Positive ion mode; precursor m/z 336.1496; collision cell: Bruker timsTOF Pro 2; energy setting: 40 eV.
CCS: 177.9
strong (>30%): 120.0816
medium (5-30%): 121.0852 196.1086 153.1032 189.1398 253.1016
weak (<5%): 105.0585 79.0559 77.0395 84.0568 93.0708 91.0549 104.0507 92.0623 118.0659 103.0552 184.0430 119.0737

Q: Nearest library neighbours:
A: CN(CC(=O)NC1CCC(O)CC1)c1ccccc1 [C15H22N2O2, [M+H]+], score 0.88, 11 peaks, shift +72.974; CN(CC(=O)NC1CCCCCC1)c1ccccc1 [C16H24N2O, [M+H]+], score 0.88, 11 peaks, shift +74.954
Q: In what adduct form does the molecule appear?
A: [M+H]+
Q: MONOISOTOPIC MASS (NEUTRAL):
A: 335.1416
Q: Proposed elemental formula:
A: C15H21N5O2S
Q: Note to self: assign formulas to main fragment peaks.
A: 253.1016 C12H17N2O2S+; 120.0816 C8H10N+; 105.0585 C7H7N+
Q: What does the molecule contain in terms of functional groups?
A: aniline nitrogen; sulfonamide; benzene ring; pyrrolidine
Q: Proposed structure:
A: CN(C)c1cccc(S(=O)(=O)N2CCCC2c2nncn2C)c1
